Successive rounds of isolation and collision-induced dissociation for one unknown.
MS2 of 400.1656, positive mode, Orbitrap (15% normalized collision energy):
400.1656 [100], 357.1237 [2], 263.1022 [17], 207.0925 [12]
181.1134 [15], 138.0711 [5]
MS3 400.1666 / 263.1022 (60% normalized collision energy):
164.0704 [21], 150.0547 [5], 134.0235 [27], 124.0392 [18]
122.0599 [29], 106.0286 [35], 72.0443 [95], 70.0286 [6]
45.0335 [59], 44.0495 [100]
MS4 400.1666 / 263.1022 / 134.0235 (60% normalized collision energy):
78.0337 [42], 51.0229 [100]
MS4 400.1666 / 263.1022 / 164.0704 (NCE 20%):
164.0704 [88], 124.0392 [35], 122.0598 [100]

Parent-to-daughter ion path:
C21H23FN3O4+, minus C8H8FN gives C13H15N2O4+, minus C6H11NO2 gives C7H4NO2+
C21H23FN3O4+, minus C8H8FN gives C13H15N2O4+, minus C4H5NO2 gives C9H10NO2+
Which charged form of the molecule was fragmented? [M+H]+
From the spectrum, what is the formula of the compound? C21H22FN3O4
2D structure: CC1(C)Oc2ccc(NC(=O)C(=O)N3CCN(c4ccc(F)cc4)CC3)cc2O1
